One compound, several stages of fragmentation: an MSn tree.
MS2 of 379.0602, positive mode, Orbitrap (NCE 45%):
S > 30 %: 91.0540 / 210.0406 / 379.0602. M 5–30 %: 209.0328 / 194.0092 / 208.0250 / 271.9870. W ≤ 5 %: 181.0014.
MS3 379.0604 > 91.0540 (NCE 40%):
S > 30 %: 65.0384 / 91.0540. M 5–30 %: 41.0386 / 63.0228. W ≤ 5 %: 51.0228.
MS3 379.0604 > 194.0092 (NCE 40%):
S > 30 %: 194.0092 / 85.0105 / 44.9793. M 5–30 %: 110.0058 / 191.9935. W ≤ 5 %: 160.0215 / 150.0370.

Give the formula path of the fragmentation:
C17H19N2O2S3+ -(C10H12N2O2S3)-> C7H7+
C17H19N2O2S3+ -(C8H11NO2S)-> C9H8NS2+
Adduct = [M+H]+
Formula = C17H18N2O2S3
Name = N-BENZYL-4-[4-(PROPAN-2-YL)-1,3-THIAZOL-2-YL]THIOPHENE-2-SULFONAMIDE
Smiles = CC(C)c1csc(-c2csc(S(=O)(=O)NCc3ccccc3)c2)n1
